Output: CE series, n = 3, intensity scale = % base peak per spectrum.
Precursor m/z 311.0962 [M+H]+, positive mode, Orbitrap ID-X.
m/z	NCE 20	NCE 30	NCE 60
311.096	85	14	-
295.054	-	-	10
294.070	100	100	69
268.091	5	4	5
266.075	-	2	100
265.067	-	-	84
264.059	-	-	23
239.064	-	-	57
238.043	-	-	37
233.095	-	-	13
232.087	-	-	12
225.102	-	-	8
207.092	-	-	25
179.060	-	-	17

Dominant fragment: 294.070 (C16H12N3OS+) at low energy, 266.075 (C15H12N3S+) at high energy.
From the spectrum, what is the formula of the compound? C16H14N4OS. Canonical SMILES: NC(=O)c1sc2nc3c(c(-c4cccnc4)c2c1N)CCC3.
